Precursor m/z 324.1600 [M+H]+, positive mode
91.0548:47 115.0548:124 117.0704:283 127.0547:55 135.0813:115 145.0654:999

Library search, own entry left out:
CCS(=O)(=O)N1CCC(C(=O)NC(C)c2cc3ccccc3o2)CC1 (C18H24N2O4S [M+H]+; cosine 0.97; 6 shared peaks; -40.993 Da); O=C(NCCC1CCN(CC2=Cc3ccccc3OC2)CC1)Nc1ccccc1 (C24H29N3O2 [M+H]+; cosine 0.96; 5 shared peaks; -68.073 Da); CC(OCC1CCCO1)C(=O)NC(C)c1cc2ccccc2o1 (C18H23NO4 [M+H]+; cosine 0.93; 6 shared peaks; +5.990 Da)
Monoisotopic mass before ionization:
323.1521
Possible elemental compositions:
C20H21NO3 (+1.8 ppm), C13H26NO6P (+9.1 ppm), C15H19F2N5O (-9.4 ppm); 32 CHNOPSFCl formulas within 10 ppm
Formula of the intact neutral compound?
C20H21NO3
Diagnostic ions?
91.0548 = benzyl/tropylium
Which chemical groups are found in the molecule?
amide; methoxy; benzene ring; furan
Structure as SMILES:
COc1cc(CC(=O)NC(C)c2cc3ccccc3o2)ccc1C
Instrument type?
Bruker timsTOF Pro 2
Energy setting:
40 eV
CCS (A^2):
183.3
